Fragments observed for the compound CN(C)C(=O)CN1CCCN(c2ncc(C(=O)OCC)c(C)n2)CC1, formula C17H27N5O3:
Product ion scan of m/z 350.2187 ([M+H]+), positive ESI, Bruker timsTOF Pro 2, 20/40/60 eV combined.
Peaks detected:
166.063 <43>, 188.081 <29>, 194.092 <41>, 206.093 <100>, 222.123 <27>, 234.124 <60>, 277.163 <30>, 350.219 <97>
